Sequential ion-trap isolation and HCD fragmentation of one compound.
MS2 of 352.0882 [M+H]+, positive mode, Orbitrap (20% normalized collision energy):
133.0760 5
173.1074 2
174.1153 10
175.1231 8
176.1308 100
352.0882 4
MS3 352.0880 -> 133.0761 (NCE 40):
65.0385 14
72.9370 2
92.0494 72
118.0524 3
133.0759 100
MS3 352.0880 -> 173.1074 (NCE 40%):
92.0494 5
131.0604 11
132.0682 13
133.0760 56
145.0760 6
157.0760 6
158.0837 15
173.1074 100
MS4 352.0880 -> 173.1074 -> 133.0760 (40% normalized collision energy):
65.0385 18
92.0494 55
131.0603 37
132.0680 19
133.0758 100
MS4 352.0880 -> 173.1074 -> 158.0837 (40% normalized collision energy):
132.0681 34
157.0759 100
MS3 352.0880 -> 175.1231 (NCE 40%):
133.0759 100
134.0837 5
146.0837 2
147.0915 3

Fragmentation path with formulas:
C16H19ClN3O2S+ -(C8H10ClNO2S)-> C8H9N2+
C16H19ClN3O2S+ -(C5H6ClNO2S)-> C11H13N2+ -(C3H4)-> C8H9N2+
C16H19ClN3O2S+ -(C5H6ClNO2S)-> C11H13N2+ -(CH3)-> C10H10N2+
C16H19ClN3O2S+ -(C5H4ClNO2S)-> C11H15N2+
Identify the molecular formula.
C16H18ClN3O2S
Which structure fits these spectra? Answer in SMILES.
CC1CN(C)c2ccccc2N(S(=O)(=O)c2cncc(Cl)c2)C1
